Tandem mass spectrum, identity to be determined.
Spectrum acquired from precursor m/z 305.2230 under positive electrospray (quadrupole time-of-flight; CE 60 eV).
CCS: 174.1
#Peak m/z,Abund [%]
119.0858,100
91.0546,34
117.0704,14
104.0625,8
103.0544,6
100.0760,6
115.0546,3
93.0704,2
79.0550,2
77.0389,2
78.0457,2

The [M+H]+ assignment implies a neutral mass of 305.2230 - 1.0073 = 304.2157 Da.
A 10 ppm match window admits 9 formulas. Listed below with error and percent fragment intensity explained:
C15H29FN2O3 -1.6 ppm, 3%
C18H28N2O2 +2.1 ppm, 98%
C11H25FN8O +7.2 ppm, 9%
C15H32N2O2S -9.0 ppm, 3%
C13H26F2N6 -9.8 ppm, 6%
Fragment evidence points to C18H28N2O2; deviation +2.1 ppm, 6 rings plus double bonds.
Fragment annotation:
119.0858 C9H11+, loss of C9H18N2O2
117.0704 C9H9+, loss of C9H20N2O2
104.0625 C8H8+, loss of C10H21N2O2
103.0544 C8H7+, loss of C10H22N2O2
100.0760 C5H10NO+, loss of C13H19NO; methylene-morpholinium
91.0546 C7H7+, loss of C11H22N2O2; benzyl/tropylium
Possible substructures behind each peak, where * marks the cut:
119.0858 *Cc1ccc(CC)cc1
117.0704 *Cc1ccc(CC)cc1
104.0625 *c1ccc(CC)cc1
103.0544 *c1ccc(CC)cc1
In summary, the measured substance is CCc1ccc(CC(=O)NC(C)CCN2CCOCC2)cc1, of composition C18H28N2O2.
Some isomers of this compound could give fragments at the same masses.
